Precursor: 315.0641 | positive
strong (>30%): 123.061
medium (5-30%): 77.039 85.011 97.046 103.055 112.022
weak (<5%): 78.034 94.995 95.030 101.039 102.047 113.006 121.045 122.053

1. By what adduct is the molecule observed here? [M+H]+
2. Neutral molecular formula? C13H15FN2O2S2
3. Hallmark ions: 77.039 = phenyl
4. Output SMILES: Cc1cc(CNCc2ccc(S(N)(=O)=O)s2)ccc1F
5. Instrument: Bruker timsTOF Pro 2
6. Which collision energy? 60 eV
7. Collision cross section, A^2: 176.8
